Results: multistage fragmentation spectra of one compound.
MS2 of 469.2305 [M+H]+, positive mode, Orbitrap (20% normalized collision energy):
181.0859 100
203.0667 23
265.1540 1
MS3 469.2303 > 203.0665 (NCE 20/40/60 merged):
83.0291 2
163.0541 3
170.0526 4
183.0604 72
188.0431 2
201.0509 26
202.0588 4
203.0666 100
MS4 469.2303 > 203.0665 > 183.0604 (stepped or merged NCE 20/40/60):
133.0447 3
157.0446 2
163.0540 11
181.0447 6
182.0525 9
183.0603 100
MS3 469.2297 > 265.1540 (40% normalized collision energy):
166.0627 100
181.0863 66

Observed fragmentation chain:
C27H31F2N2O3+ -(C14H22N2O3)-> C13H9F2+ -(FH)-> C13H8F+
C27H31F2N2O3+ -(C13H10F2)-> C14H21N2O3+
1. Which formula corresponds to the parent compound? C27H30F2N2O3
2. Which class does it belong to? Diphenylmethanes
3. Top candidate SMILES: COc1ccc(CN2CCN(C(c3ccc(F)cc3)c3ccc(F)cc3)CC2)c(OC)c1OC
4. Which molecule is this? lomerizine
